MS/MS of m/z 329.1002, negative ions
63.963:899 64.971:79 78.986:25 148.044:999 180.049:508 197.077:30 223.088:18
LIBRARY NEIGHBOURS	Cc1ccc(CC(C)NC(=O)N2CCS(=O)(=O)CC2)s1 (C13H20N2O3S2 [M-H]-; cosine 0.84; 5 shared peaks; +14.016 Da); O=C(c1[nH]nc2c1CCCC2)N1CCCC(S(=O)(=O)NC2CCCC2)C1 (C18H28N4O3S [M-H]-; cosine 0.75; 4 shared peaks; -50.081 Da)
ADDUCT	[M-H]-
FORMULA	C14H22N2O3S2
PRECURSOR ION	C14H21N2O3S2-
FRAGMENTS	180.049 C9H10NOS-, 148.044 C5H10NO2S-, 64.971 HO2S-, 63.963 O2S-
RDBE	5
SMILES	CC1CN(C(=O)NCC(C)(C)c2cccs2)CCS1(=O)=O
INSTRUMENT	Bruker timsTOF Pro 2
COLLISION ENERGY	40 eV
CCS	175.6
